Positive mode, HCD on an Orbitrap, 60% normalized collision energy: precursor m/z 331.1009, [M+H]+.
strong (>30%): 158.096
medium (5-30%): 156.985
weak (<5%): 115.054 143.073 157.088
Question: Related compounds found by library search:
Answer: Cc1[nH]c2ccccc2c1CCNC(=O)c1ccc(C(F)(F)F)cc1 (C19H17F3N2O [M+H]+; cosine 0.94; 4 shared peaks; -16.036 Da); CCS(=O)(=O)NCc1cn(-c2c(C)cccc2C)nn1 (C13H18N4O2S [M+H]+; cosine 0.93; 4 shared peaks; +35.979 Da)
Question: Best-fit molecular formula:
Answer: C18H16ClFN2O
Question: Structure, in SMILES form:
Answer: Cc1cc2cc(CNC(=O)c3c(F)cccc3Cl)ccc2n1C
